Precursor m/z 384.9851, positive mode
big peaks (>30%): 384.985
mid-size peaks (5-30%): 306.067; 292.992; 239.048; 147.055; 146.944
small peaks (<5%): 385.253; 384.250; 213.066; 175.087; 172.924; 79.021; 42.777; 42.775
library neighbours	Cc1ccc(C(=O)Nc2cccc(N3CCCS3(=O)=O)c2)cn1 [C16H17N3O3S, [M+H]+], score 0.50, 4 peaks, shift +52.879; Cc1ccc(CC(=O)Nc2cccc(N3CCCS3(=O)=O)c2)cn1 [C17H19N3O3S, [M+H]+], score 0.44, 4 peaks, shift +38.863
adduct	[M+H]+
neutral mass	383.9779
formula	C14H13BrN2O4S
neutral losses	Br (a bromine radical) to 306.067
groups	amide; aniline nitrogen; sulfonamide; benzene ring; furan; aryl bromide
smiles	O=S1(=O)CCCN1c1cccc(NC(=O)c2ccc(Br)o2)c1
instrument	Orbitrap ID-X
collision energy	20% (normalized)
